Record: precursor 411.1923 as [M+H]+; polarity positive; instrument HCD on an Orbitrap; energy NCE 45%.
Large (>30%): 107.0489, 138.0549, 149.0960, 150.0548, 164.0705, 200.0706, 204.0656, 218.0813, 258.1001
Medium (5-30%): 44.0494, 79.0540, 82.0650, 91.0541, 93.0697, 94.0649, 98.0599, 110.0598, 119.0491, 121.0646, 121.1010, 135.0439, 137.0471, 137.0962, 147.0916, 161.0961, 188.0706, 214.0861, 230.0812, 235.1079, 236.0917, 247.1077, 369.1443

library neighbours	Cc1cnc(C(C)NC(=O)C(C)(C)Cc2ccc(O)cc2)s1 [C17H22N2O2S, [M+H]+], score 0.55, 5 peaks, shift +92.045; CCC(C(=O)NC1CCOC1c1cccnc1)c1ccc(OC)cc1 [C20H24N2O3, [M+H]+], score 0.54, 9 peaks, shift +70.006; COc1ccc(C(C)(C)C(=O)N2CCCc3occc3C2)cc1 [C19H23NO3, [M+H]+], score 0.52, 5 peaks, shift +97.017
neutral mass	410.1842
candidate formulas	C22H32FO2PS (+1.4 ppm), C11H29F3N8OS2 (-1.9 ppm), C23H26N2O5 (+2.1 ppm); 59 CHNOPSFCl formulas within 5 ppm
formula	C23H26N2O5
fragments	218.0813 C12H12NO3+, 149.0960 C10H13O+, 138.0549 C7H8NO2+
rdbe	12
smiles	CC(C)c1ccc(OCC(=O)NCC2CC(=O)N(c3ccc4c(c3)OCO4)C2)cc1
